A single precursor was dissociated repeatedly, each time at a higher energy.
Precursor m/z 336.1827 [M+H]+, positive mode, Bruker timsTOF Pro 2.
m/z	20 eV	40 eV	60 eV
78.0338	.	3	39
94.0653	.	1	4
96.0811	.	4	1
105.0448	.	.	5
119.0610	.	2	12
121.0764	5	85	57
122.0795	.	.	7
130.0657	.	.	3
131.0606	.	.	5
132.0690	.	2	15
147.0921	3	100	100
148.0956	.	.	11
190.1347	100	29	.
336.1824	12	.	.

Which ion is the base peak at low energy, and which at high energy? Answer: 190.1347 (C11H16N3+) and 147.0921 (C9H11N2+), respectively.
Which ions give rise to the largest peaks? 190.1347 C11H16N3+, 147.0921 C9H11N2+, 132.0690 C8H8N2+, 121.0764 C7H9N2+, 119.0610 C7H7N2+, 78.0338 C5H4N+. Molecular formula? C19H21N5O. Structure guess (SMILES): CC(c1nc2ccccc2c(=O)[nH]1)N1CCN(c2ccccn2)CC1.
